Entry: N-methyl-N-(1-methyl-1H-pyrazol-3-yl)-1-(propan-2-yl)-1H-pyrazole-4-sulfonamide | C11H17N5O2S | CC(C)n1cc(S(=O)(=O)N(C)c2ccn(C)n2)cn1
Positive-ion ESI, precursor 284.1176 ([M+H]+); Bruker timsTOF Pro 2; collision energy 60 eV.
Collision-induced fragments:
masses = [66.0339, 67.0417, 68.0494, 69.0448, 80.0495, 81.0447, 82.0526, 83.0603, 93.0446, 95.0475, 95.0605, 96.0556, 110.0717];
heights = [24, 22, 33, 43, 51, 463, 253, 269, 74, 24, 52, 72, 999];
label = ["C4H4N+", "", "", "C3H5N2+", "C5H6N+", "C4H5N2+", "C4H6N2+", "C4H7N2+", "C5H5N2+", "", "C5H7N2+", "C4H6N3+", "C5H8N3+"]
Collision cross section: 164.2
